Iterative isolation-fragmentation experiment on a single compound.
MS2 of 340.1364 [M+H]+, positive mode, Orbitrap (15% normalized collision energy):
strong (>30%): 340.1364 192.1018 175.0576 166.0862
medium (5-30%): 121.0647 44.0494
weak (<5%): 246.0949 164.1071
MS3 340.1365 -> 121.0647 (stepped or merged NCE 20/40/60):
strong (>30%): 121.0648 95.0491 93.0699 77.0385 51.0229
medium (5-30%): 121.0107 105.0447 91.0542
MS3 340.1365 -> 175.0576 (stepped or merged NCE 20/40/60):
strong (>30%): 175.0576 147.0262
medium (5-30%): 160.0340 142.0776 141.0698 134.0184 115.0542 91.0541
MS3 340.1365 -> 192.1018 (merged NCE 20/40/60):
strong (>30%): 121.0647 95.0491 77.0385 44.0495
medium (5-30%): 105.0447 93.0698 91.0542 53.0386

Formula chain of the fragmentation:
C20H22NO2S+ -(C12H13NOS)-> C8H9O+
C20H22NO2S+ -(C9H11NO2)-> C11H11S+
C20H22NO2S+ -(C9H8S)-> C11H14NO2+
{"formula": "C20H21NO2S", "smiles": "CC(Cc1csc2ccccc12)NC(=O)C(C)Oc1ccccc1"}
